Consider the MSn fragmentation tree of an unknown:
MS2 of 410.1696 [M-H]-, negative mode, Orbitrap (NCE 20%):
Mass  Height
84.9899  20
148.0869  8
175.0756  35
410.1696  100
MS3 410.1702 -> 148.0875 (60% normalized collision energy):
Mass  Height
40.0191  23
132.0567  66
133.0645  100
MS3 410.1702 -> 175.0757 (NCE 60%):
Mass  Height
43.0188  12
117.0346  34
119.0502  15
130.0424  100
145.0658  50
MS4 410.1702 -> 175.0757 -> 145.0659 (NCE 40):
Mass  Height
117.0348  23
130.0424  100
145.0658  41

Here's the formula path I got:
C20H23F3N3O3- -(C12H13F3O3)-> C8H10N3-
C20H23F3N3O3- -(C9H12F3N3O)-> C11H11O2- -(CH2O)-> C10H9O-
Suggest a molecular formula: C20H24F3N3O3
What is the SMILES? Cc1c(CCC(=O)NC2(c3cccc(OC(F)(F)F)c3)CCOCC2)cnn1C
